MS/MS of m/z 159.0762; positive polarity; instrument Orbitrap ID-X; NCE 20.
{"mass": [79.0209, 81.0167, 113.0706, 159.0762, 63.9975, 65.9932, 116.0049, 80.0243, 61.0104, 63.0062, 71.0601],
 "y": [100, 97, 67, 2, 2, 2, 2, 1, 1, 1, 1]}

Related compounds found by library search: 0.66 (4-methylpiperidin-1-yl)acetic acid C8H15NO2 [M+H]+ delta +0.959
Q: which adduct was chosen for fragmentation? [M+H]+
Formula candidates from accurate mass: C6H10N2O3 (-1.4 ppm)
Anyone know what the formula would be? C6H10N2O3
